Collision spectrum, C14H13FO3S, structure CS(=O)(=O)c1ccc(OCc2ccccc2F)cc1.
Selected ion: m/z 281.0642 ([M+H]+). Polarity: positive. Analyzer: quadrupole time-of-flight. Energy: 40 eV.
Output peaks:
ions = [(83.0294, 7), (109.0452, 100), (152.0626, 4), (153.0696, 3)]
